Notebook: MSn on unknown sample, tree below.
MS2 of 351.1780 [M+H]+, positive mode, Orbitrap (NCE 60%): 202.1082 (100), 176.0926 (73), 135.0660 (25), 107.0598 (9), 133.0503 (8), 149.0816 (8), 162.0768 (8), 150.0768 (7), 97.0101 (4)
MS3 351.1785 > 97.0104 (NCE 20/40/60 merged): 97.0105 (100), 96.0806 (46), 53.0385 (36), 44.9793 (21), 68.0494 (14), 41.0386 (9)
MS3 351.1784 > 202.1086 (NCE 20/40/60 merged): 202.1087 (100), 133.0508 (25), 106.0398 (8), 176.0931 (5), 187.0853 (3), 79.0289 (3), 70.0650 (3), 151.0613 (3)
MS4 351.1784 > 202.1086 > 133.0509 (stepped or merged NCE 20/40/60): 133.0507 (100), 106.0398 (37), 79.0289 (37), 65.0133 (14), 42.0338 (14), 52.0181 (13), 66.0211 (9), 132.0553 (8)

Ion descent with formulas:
C16H19N10+ -(C6H7N5)-> C10H12N5+ -(C4H7N)-> C6H5N4+
- Formula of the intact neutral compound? C16H18N10
- What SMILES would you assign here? N1(c2ccc3nnc(C)n3n2)CCN(c2ncnc3c2ncn3C)CC1
